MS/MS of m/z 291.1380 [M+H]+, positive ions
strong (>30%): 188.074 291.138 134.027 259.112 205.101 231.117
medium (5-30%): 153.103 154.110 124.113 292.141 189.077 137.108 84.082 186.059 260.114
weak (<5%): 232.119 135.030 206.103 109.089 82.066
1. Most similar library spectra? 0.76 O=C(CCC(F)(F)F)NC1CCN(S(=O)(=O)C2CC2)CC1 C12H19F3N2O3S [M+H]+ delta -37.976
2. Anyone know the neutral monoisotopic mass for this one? 290.1300
3. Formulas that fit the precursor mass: C12H22N2O4S (+2.4 ppm), C9H20F2N2O6 (+6.1 ppm), C12H22F4OS (-7.0 ppm); 27 CHNOPSFCl formulas within 10 ppm
4. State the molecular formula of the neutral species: C12H22N2O4S
5. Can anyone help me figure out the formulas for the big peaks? 259.112 C11H19N2O3S+; 188.074 C8H14NO2S+; 134.027 C4H8NO2S+
6. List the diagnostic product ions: 84.082 = tetrahydropyridinium (piperidine type)
7. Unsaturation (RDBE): 3
8. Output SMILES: COC(C)C(=O)NC1CCN(S(=O)(=O)C2CC2)CC1
9. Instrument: Bruker timsTOF Pro 2
10. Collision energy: 20 eV
11. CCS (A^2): 161.9
